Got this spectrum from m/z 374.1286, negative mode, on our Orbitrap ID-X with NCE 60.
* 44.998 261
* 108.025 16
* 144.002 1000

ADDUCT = [M+HCOO]-
CANDIDATE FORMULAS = C15H21ClFN3O2 (-0.7 ppm), C10H18F3N5O4 (-2.1 ppm), C12H22ClF2N3O3 (-4.2 ppm); 20 CHNOPSFCl formulas within 5 ppm
FORMULA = C15H21ClFN3O2
PRECURSOR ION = C16H22ClFN3O4-
FRAGMENTS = 144.002 C6H4ClFN-
SMILES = COCCN1CCC(CNC(=O)Nc2ccc(F)c(Cl)c2)C1
